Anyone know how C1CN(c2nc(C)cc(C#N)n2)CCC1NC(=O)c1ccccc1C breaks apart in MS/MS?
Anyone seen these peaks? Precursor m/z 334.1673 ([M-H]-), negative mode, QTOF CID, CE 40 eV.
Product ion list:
91.054: 19 C7H7-, 91.060: 7,
106.042: 9, 130.039: 5 C7H4N3-,
133.053: 76, 133.066: 80,
145.051: 5 C7H5N4-, 147.082: 3,
159.068: 13, 160.077: 41,
183.067: 7 C10H7N4-, 186.078: 50,
188.108: 100, 199.098: 36,
242.105: 28, 334.162: 3 C19H20N5O-
CCS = 192.1
